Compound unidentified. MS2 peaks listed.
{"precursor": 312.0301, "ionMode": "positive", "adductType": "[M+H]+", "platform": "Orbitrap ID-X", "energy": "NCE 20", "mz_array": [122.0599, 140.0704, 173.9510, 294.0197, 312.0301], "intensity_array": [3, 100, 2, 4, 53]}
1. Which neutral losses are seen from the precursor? H2O (water) to 294.0197
2. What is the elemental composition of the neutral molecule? C13H11Cl2N3O2
3. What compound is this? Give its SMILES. O=C(NCc1cccc(OC)n1)c1c(Cl)cncc1Cl
